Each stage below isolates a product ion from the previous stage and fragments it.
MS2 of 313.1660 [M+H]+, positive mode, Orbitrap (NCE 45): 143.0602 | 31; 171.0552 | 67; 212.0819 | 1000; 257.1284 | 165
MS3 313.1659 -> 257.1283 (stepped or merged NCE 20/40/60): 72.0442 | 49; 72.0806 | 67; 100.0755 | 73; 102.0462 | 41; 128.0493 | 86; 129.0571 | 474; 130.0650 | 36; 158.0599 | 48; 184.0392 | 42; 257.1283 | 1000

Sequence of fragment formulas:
C17H21N4O2+ -(C2H4N2)-> C15H17N2O2+
1. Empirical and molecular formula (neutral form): C17H20N4O2
2. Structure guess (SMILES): CCN(CC)C(=O)Cn1ccc2ccc(-c3nnc(C)o3)cc21
